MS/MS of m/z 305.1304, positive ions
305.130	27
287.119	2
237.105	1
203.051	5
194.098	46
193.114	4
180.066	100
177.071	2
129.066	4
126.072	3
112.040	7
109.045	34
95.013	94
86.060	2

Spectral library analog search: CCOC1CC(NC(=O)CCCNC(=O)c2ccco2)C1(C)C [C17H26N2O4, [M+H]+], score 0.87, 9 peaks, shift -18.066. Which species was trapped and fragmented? [M+H]+. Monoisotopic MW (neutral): 304.1223. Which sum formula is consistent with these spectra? C16H17FN2O3. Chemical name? N-[(4-fluorophenyl)methyl]-4-[(furan-2-yl)formamido]butanamide. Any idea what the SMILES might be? N(Cc1ccc(F)cc1)C(=O)CCCNC(=O)c1ccco1. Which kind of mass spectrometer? Bruker timsTOF Pro 2. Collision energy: 20 eV. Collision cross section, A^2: 173.1.
